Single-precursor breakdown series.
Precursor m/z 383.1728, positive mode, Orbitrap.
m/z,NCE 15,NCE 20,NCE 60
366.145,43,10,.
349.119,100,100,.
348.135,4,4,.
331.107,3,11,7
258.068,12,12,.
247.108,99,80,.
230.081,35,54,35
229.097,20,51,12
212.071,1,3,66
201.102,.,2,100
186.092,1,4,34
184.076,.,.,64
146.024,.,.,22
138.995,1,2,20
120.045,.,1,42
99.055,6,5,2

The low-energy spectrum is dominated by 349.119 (C20H17N2O4+), the high-energy spectrum by 201.102 (C12H13N2O+).
Question: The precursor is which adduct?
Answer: [M+H]+
Question: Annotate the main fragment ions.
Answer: 366.145 C20H20N3O4+, 349.119 C20H17N2O4+, 331.107 C20H15N2O3+, 247.108 C13H15N2O3+, 230.081 C13H12NO3+, 229.097 C13H13N2O2+, 212.071 C13H10NO2+, 201.102 C12H13N2O+
Question: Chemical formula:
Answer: C20H22N4O4
Question: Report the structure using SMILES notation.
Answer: NC(=O)c1ccccc1NC(=O)CCCCC(=O)Nc1ccccc1C(N)=O
